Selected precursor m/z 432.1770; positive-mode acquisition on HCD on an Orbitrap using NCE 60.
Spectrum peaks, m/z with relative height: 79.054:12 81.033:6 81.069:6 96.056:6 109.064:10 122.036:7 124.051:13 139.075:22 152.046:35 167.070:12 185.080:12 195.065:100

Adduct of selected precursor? [M+H]+. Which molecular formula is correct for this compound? C21H25N3O7. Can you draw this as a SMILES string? COc1cc(C(=O)Nc2cc(C(=O)N3CCOCC3)cn(C)c2=O)cc(OC)c1OC.
